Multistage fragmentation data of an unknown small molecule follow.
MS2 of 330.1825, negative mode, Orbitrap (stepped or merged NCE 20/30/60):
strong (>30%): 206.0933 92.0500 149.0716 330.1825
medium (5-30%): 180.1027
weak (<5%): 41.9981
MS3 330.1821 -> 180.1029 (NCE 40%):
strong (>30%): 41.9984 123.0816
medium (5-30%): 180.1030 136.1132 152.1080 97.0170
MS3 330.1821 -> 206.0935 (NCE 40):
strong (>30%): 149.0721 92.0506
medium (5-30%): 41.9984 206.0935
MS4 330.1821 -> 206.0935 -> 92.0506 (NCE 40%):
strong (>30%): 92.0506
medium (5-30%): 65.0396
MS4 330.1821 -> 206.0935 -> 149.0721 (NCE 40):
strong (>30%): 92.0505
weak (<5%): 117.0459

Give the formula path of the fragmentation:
C18H24N3O3- -(C8H10N2O)-> C10H14NO2-
C18H24N3O3- -(C8H12O)-> C10H12N3O2- -(C4H6N2O2)-> C6H6N-
C18H24N3O3- -(C8H12O)-> C10H12N3O2- -(C2H3NO)-> C8H9N2O-
Adduct: [M-H]-
Determine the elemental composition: C18H25N3O3
Predicted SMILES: CNC(=O)c1ccc(NC(=O)CNC(=O)CCC2CCCC2)cc1
